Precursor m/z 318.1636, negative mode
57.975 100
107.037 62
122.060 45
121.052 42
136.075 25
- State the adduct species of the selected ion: [M-H]-
- Formula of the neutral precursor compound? C17H25N3OS
- Instrument: Orbitrap ID-X
- CE: NCE 60
